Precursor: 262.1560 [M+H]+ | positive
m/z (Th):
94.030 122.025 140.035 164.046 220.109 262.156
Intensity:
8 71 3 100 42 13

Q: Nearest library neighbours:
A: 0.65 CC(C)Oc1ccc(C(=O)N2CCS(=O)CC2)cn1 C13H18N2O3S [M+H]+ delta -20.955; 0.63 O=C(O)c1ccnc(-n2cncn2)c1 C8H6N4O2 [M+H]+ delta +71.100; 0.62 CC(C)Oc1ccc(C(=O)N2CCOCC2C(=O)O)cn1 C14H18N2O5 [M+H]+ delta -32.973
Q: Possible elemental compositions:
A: C7H19N9S (+1.2 ppm), C12H24NO3P (-2.5 ppm), C14H19N3O2 (+3.8 ppm), C7H16FN9O (+9.7 ppm); 9 CHNOPSFCl formulas within 10 ppm
Q: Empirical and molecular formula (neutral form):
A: C14H19N3O2
Q: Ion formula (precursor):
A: C14H20N3O2+
Q: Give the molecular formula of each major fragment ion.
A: 220.109 C11H14N3O2+, 164.046 C7H6N3O2+, 94.030 C5H4NO+
Q: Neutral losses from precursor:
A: C3H6 (propene) to 220.109
Q: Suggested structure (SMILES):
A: CC(C)Oc1cccnc1-c1nc(C(C)(C)C)no1
Q: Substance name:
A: 2-(3-tert-butyl-1,2,4-oxadiazol-5-yl)-3-(propan-2-yloxy)pyridine
Q: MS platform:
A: Bruker timsTOF Pro 2
Q: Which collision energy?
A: 20 eV
Q: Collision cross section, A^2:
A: 166.9
